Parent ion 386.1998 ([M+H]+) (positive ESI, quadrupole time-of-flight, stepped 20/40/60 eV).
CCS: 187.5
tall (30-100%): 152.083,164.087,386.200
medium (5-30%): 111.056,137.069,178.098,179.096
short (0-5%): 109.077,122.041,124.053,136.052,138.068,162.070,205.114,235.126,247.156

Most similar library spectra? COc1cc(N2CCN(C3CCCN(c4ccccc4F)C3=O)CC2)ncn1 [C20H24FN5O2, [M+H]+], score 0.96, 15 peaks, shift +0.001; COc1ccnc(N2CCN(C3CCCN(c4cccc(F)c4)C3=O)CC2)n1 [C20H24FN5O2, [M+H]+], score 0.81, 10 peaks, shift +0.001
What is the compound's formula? C20H24FN5O2
Assign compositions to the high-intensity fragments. 164.087 C10H11FN+, 122.041 C7H5FN+, 111.056 C5H7N2O+, 109.077 C6H9N2+
Output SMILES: COc1cc(N2CCN(C3CCCN(c4cccc(F)c4)C3=O)CC2)ncn1
